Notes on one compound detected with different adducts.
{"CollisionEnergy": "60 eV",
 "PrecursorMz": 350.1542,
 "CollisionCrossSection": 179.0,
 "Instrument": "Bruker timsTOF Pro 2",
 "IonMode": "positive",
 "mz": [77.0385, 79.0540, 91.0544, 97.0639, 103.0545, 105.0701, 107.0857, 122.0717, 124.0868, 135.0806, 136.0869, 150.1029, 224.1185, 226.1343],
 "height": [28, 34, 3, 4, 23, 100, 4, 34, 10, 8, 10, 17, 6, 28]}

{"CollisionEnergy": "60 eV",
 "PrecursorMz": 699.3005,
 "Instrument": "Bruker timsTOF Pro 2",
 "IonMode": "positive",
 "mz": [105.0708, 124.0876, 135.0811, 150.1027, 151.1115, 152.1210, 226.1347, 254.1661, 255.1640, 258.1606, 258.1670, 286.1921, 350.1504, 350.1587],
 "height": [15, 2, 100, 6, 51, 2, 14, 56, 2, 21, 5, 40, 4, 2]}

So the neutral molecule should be 349.1469 from 350.1542 as [M+H]+; 349.1466 from 699.3005 as [2M+H]+.
- What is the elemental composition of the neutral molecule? C17H23N3O3S
- What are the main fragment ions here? from the [2M+H]+ precursor, 150.1027 C8H12N3+; 135.0811 C9H11O+; 105.0708 C8H9+
- Best-matching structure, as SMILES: COc1ccc(C)cc1CS(=O)(=O)Cc1nnc(C2CCC2)n1C
